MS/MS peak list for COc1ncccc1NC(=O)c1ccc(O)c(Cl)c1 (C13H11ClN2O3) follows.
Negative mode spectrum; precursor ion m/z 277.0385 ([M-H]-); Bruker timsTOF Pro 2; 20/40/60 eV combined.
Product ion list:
strong (>30%): 277.038 [C13H10ClN2O3-] 108.033 [C5H4N2O-] 135.020 [C6H3N2O2-] 126.996 [C6H4ClO-]
medium (5-30%): 262.014 [C12H7ClN2O3-] 125.988 [C6H3ClO-]
weak (<5%): 123.056 [C6H7N2O-]
